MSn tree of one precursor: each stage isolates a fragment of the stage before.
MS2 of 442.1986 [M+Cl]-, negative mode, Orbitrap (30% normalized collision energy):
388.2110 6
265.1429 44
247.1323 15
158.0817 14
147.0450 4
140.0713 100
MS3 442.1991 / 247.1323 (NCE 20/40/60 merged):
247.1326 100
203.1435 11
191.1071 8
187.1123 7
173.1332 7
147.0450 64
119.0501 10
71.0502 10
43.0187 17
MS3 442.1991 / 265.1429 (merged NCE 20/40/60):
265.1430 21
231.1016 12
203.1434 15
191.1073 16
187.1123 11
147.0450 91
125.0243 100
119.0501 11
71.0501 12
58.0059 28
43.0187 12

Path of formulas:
C22H33ClNO6-, minus C7H14ClNO3 gives C15H19O3-
C22H33ClNO6-, minus C7H12ClNO2 gives C15H21O4-
{"formula": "C22H33NO6", "smiles": "CC(=O)NC(C(=O)OC1CCC(C)(C)C2CC=C3C(=O)OCC3(O)C12C)C(C)C", "name": "Berkedrimane B", "reported_from": "Penicillium solitum"}
